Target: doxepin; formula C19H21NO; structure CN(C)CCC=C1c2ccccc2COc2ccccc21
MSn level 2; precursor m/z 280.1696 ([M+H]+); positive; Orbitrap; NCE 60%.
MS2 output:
#1 58.0652 | 286 [C3H8N+]
#2 70.0651 | 100 [C4H8N+]
#3 79.0543 | 235 [C6H7+]
#4 84.0808 | 276 [C5H10N+]
#5 91.0543 | 317 [C7H7+]
#6 95.0492 | 140 [C6H7O+]
#7 107.0492 | 1000 [C7H7O+]
#8 115.0544 | 254 [C9H7+]
#9 117.0700 | 237 [C9H9+]
#10 129.0701 | 126 [C10H9+]
#11 141.0701 | 201 [C11H9+]
#12 165.0702 | 98 [C13H9+]
#13 166.0781 | 82 [C13H10+]
#14 167.0860 | 122 [C13H11+]
#15 178.0782 | 118 [C14H10+]
#16 179.0860 | 99 [C14H11+]
#17 192.0938 | 81 [C15H12+]
#18 194.0731 | 123 [C14H10O+]
#19 202.0782 | 206 [C16H10+]
#20 220.0891 | 123 [C16H12O+]
